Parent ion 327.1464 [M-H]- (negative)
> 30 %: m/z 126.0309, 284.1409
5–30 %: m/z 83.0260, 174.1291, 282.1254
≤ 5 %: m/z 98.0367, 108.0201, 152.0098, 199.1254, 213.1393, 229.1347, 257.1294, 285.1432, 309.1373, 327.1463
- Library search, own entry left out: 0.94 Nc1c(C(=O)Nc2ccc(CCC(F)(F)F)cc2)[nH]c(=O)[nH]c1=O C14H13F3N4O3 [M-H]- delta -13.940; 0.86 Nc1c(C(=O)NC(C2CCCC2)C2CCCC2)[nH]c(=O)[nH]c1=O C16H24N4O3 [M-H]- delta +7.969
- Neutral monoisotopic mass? 328.1535
- What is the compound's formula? C17H20N4O3
- Write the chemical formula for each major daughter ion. 284.1409 C16H18N3O2-, 282.1254 C16H16N3O2-, 174.1291 C12H16N-, 126.0309 C4H4N3O2-, 98.0367 C3H4N3O-, 83.0260 C3H3N2O-
- Write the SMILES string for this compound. Nc1c(C(=O)Nc2cccc(C3CCCCC3)c2)[nH]c(=O)[nH]c1=O
- Instrument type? Bruker timsTOF Pro 2
- CE: 40 eV
- Collision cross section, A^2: 187.6
